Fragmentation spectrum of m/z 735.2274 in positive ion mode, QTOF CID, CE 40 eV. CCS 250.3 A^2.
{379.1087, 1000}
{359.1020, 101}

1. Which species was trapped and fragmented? [2M+Na]+
2. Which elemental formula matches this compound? C16H18F2N2O5
3. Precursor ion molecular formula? C32H36F4N4NaO10+
